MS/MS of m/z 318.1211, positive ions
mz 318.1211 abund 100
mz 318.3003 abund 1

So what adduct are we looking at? [M+H]+. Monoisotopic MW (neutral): 317.1140. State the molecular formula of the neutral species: C17H14F3N3. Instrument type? Orbitrap ID-X. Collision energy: NCE 20%.
